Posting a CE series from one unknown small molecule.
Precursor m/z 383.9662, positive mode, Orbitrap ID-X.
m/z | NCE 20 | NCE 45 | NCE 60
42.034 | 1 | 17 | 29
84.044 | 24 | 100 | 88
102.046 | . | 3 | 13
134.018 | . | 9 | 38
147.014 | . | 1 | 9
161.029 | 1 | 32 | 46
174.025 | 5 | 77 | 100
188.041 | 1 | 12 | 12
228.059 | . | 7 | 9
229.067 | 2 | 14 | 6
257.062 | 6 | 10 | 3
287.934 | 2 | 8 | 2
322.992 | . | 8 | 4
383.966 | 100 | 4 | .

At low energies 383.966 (C13H11IN3OS+) dominates the spectrum; 174.025 (C9H6N2S+) does so at high energies.
What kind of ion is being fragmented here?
[M+H]+
Major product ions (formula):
229.067 C12H11N3S+; 188.041 C10H8N2S+; 174.025 C9H6N2S+; 161.029 C9H7NS+; 84.044 C4H6NO+; 42.034 C2H4N+
Which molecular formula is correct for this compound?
C13H10IN3OS
What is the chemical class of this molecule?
Thiazoles
Give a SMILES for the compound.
CC1=NN(c2nc(-c3ccc(I)cc3)cs2)C(=O)C1
Compound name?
2-[4-(4-Iodo-phenyl)-thiazol-2-yl]-5-methyl-2,4-dihydro-pyrazol-3-one
